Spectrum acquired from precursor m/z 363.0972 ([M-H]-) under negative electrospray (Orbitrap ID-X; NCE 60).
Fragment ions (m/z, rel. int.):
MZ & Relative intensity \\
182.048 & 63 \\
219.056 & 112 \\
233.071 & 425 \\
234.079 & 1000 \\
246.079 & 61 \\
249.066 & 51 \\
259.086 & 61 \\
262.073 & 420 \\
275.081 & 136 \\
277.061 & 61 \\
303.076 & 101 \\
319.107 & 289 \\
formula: C20H16N2O5
smiles: CCC1(O)C(=O)OCc2c1cc1n(c2=O)Cc2cc3c(O)cccc3nc2-1
